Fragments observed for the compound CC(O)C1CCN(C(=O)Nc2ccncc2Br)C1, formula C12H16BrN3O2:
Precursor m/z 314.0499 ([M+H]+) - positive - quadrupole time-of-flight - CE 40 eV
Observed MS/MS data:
# mass/charge,Abund
198.951,100
98.097,32
172.971,13
173.956,10
81.070,6
116.107,5
142.086,4
Ion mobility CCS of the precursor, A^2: 165.2
